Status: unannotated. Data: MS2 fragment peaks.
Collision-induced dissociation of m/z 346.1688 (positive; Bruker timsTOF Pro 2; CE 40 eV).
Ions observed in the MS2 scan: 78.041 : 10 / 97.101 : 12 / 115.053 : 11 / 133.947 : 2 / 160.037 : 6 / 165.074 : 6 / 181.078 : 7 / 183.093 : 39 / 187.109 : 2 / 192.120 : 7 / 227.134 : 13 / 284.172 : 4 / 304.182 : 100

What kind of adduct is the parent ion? [M+Na]+
Formula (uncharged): C17H23F2N3O
Top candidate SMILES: CC(C)Cn1cc(C(F)F)c(C(=O)N2CC3CC=CCC3C2)n1
Identify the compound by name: 2-[4-(difluoromethyl)-1-(2-methylpropyl)-1H-pyrazole-3-carbonyl]-2,3,3a,4,7,7a-hexahydro-1H-isoindole
